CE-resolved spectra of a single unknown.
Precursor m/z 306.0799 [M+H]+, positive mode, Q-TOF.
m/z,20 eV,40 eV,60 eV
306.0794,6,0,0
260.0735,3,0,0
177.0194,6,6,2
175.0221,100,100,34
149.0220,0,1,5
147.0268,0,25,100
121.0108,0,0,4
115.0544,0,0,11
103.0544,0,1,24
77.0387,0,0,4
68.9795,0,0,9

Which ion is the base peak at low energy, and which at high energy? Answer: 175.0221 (C10H7OS+) and 147.0268 (C9H7S+), respectively.
1. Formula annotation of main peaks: 175.0221 C10H7OS+; 147.0268 C9H7S+
2. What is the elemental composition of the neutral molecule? C15H15NO4S
3. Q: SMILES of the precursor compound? C1CN(C(=O)c2sc3ccccc3c2C)CC(C(=O)O)O1
